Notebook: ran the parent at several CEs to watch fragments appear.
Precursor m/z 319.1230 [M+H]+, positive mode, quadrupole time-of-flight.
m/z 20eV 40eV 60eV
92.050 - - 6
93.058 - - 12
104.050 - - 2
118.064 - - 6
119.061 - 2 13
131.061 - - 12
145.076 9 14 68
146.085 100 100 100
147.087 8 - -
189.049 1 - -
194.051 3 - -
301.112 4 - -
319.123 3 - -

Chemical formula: C15H18N4O2S. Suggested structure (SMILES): Cc1cccn2cc(CS(=O)Cc3noc(C(C)C)n3)nc12.
